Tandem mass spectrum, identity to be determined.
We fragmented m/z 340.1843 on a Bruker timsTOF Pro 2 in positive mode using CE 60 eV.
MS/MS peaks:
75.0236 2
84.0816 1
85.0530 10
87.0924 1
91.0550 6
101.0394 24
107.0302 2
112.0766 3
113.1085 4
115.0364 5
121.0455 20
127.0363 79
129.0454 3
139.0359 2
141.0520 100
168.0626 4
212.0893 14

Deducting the [M+H]+ adduct from the precursor gives 340.1843 - 1.0073 = 339.1770 Da.
30 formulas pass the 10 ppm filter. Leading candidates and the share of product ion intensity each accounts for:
C12H21N9O3 +0.8 ppm, 92%
C17H26FN3OS -3.1 ppm, 95%
C17H23F2N3O2 +3.5 ppm, 100%
Formula C17H23F2N3O2 matches the most product ion signal (+3.5 ppm, 7 rings plus double bonds).
Sub-formulas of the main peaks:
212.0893 C11H12F2NO+, loss of C6H12N2O
168.0626 C9H8F2N+, loss of C8H16N2O2
141.0520 C8H7F2+, loss of C9H17N3O2
127.0363 C7H5F2+, loss of C10H19N3O2
115.0364 C6H5F2+, loss of C11H19N3O2
113.1085 C6H13N2+, loss of C11H11F2NO2
85.0530 C4H7NO+, loss of C13H17F2N2O
Explained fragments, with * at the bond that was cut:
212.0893 *CCNC(=O)CCc1cccc(F)c1F
141.0520 *CCc1cccc(F)c1F
127.0363 *Cc1cccc(F)c1F
115.0364 *c1cccc(F)c1F
The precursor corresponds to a C17H23F2N3O2 species with structure c1(CCC(=O)NCCN2CCN(C(C)=O)CC2)cccc(F)c1F.
